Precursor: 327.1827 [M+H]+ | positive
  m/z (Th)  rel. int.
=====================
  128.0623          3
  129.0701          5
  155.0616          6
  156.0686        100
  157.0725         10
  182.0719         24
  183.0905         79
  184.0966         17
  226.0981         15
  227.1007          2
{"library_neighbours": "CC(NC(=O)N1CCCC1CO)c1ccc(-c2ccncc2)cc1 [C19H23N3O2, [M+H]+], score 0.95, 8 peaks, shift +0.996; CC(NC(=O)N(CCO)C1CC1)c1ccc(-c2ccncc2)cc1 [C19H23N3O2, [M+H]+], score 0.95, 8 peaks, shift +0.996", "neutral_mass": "326.1743", "formula": "C18H22N4O2", "fragments": "183.0905 C12H11N2+; 182.0719 C11H8N3+; 156.0686 C10H8N2+", "rdbe": "10", "groups": "urea, benzene ring, morpholine, pyrimidine", "smiles": "C(C)(NC(=O)N1CCOCC1C)c1ccc(-c2cncnc2)cc1", "name": "3-methyl-N-{1-[4-(pyrimidin-5-yl)phenyl]ethyl}morpholine-4-carboxamide", "instrument": "Bruker timsTOF Pro 2", "collision_energy": "60 eV", "ccs": "195.9"}
